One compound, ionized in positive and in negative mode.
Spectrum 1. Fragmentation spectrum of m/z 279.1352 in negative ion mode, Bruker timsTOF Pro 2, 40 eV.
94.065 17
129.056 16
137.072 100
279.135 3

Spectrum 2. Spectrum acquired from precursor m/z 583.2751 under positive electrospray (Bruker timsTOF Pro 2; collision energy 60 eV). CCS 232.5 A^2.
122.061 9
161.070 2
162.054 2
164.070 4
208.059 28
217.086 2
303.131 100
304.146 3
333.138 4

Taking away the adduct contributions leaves 280.1425 from 279.1352 as [M-H]-; 280.1429 from 583.2751 as [2M+Na]+.
Empirical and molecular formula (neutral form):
C14H20N2O4
What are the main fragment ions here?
from the [2M+Na]+ precursor, 303.131 C14H20N2NaO4+; 208.059 C8H11NNaO4+; 122.061 C7H8NO+
Which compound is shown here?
4-{[(1,5-dimethyl-1H-pyrrol-2-yl)formamido]methyl}oxane-4-carboxylic acid
Propose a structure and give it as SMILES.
O=C(O)C1(CNC(=O)c2ccc(C)n2C)CCOCC1
